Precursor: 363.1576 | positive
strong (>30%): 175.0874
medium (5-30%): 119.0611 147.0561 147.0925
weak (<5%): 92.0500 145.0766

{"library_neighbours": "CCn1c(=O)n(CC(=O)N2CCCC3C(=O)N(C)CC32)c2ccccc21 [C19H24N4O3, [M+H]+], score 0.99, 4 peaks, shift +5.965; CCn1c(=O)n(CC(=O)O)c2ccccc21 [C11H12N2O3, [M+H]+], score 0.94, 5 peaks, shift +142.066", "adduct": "[M+H]+", "candidate_formulas": "C13H28F2N2O3S2 (-1.7 ppm), C19H18N6O2 (+3.3 ppm), C16H22ClF3N4 (+5.0 ppm); 91 CHNOPSFCl formulas within 10 ppm", "formula": "C19H18N6O2", "rdbe": "14", "smiles": "CCn1c(=O)n(CC(=O)Nc2cccc(-n3ccnn3)c2)c2ccccc21", "instrument": "Bruker timsTOF Pro 2", "collision_energy": "40 eV", "ccs": "197.6"}
